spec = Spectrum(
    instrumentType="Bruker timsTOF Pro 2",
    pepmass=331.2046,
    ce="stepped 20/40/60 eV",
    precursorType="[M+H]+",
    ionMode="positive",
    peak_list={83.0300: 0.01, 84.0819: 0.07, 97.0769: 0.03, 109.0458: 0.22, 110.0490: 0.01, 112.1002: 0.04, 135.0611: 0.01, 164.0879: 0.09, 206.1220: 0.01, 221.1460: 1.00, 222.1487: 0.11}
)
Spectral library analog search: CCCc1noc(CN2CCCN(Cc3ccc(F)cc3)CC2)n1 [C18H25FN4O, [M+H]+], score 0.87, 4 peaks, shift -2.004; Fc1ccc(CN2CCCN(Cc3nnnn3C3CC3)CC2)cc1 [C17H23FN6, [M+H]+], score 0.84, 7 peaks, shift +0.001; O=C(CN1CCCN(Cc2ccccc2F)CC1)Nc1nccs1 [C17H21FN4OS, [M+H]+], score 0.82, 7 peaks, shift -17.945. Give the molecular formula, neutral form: C17H23FN6. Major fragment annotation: 221.1460 C13H18FN2+; 164.0879 C10H11FN+; 112.1002 C6H12N2+; 109.0458 C7H6F+; 84.0819 C5H10N+. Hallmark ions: 109.0458 = fluorobenzyl. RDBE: 9. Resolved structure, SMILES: CC(c1nnnn1C1CC1)N1CCN(Cc2cccc(F)c2)CC1.
